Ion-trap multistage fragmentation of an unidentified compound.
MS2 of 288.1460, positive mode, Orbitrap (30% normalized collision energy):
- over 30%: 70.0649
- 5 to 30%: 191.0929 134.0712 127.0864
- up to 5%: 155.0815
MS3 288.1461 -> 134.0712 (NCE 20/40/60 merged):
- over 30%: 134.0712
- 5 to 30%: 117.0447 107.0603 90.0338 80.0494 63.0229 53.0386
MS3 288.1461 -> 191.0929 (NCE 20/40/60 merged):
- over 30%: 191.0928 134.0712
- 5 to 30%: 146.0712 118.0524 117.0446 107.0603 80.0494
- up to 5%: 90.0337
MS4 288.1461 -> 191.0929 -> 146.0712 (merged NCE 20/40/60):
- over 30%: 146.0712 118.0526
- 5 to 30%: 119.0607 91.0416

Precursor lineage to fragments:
C14H18N5O2+ -(C7H10N2O2)-> C7H8N3+
C14H18N5O2+ -(C5H7NO)-> C9H11N4O+ -(CH3NO)-> C8H8N3+
Question: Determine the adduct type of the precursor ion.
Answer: [M+H]+
Question: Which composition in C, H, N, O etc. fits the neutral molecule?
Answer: C14H17N5O2
Question: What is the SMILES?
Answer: O=C(CNC(=O)C1CCCN1)Nc1ccc2cn[nH]c2c1
